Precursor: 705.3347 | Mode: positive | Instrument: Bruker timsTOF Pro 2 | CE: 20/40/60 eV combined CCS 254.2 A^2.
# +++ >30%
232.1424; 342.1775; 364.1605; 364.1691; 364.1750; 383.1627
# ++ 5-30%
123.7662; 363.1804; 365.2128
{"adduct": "[2M+Na]+", "formula": "C19H23N3O3", "smiles": "c1(C)c(C(C)C(=O)N2CCc3cccc(C(=O)O)c3C2)c(C)nn1C"}
